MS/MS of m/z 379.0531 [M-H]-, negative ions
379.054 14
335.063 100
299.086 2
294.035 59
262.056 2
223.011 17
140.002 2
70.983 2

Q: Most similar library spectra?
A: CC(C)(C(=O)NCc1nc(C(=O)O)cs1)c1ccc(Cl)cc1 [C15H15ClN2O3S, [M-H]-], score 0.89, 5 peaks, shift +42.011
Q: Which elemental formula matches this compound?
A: C17H17ClN2O4S
Q: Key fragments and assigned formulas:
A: 335.063 C16H16ClN2O2S-
Q: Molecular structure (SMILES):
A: O=C(O)c1csc(CNC(=O)C2(c3ccc(Cl)cc3)CCOCC2)n1
Q: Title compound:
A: 2-({[4-(4-chlorophenyl)oxan-4-yl]formamido}methyl)-1,3-thiazole-4-carboxylic acid
Q: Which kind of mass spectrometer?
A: Bruker timsTOF Pro 2
Q: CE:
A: 20/40/60 eV combined
Q: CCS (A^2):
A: 190.8
